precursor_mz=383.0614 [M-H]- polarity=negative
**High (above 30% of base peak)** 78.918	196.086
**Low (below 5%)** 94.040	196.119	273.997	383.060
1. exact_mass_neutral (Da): 384.0698
2. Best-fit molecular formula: C17H17BrN6
3. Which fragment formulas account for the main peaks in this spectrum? 273.997 C12H9BrN3-; 196.086 C12H10N3-; 78.918 Br-
4. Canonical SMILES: Cc1nc2nc(NC3CN(c4cnccn4)C3)ccc2c(C)c1Br
5. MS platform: Orbitrap ID-X
6. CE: NCE 15%
